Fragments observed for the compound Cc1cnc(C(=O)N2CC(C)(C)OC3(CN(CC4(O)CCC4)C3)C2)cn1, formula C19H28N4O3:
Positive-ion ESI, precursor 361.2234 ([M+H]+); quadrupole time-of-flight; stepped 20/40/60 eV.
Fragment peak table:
67.0546 7 C5H7+
68.0498 3 C4H6N+
93.0451 17 C5H5N2+
96.0811 13 C6H10N+
114.0916 6 C6H12NO+
121.0400 8 C6H5N2O+
122.0966 2 C8H12N+
145.0767 3
152.1074 4 C9H14NO+
174.1031 3 C10H12N3+
192.1134 3 C10H14N3O+
248.1395 5 C13H18N3O2+
260.1392 4 C14H18N3O2+
315.1818 3 C17H23N4O2+
343.2131 7 C19H27N4O2+
361.2243 100 C19H29N4O3+
CCS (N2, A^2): 192.9
